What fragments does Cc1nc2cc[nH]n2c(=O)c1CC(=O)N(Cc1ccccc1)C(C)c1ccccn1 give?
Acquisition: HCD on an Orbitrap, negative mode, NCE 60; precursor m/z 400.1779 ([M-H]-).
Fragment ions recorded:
**high (above 30% of base peak)** 161.0588 [C8H7N3O-] / 160.0509 [C8H6N3O-] / 148.0510 [C7H6N3O-]
**mid (5-30%)** 188.0458 [C9H6N3O2-] / 132.0449 [C8H6NO-] / 90.0344 [C6H4N-] / 65.0140
**low (below 5%)** 187.0380 [C9H5N3O2-] / 132.0564 [C7H6N3-] / 131.0370 / 92.0500 [C6H6N-]
